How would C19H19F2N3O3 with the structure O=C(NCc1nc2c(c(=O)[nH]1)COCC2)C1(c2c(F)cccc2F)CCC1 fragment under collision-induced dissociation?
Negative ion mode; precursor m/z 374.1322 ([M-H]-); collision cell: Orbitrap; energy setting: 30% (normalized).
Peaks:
ABUNDANT (above 30% of base peak): [296.0834; 324.1148 [C18H15FN3O2-]; 326.0941 [C17H13FN3O3-]]
LESS ABUNDANT (5-30%): [111.0247; 190.0618 [C9H8N3O2-]; 338.1331; 354.1255 [C19H17FN3O3-]]
LOW ABUNDANCE (below 5%): [162.0358 [C9H5FNO-]; 306.0882 [C17H12N3O3-]]
